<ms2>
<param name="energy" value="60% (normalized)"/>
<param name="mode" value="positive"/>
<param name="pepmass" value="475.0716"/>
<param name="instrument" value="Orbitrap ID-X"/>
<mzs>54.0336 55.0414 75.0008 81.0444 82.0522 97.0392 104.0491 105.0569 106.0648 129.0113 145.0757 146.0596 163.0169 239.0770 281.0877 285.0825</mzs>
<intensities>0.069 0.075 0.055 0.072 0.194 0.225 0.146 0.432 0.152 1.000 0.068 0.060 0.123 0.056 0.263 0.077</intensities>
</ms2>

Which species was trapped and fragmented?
[M+H]+
Deduce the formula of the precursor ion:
C18H18F3N4O4S2+
Identify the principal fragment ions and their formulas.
129.0113 C4H5N2OS+, 106.0648 C7H8N+, 104.0491 C7H6N+, 82.0522 C4H6N2+, 81.0444 C4H5N2+
Neutral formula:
C18H17F3N4O4S2
Annotated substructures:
aniline nitrogen; sulfonamide; benzene ring; pyrazole; trifluoromethyl
Top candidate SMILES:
Cc1ccc(NS(=O)(=O)c2ccn(C)n2)cc1S(=O)(=O)Nc1cccc(C(F)(F)F)c1
